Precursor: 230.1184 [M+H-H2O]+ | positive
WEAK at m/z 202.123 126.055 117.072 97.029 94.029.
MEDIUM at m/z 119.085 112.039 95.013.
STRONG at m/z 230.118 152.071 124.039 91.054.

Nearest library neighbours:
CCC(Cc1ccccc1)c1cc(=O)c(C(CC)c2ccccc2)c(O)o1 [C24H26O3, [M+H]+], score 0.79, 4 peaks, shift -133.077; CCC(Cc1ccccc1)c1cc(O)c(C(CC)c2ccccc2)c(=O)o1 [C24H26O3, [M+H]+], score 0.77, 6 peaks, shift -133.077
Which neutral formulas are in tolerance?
C7H17N7OS (+0.6 ppm), C11H18FNO4 (-1.2 ppm), C14H17NO3 (+3.4 ppm), C12H19F2NS (+4.3 ppm), C8H18N5O2P (+7.6 ppm); 9 CHNOPSFCl formulas within 10 ppm
Give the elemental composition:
C14H17NO3
Assigned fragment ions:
152.071 C8H10NO2+; 124.039 C6H6NO2+; 91.054 C7H7+
Write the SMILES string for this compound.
O=C(O)C1CC1C(=O)NCCCc1ccccc1
MS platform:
Bruker timsTOF Pro 2
Which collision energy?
20 eV
Collision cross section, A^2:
147.8
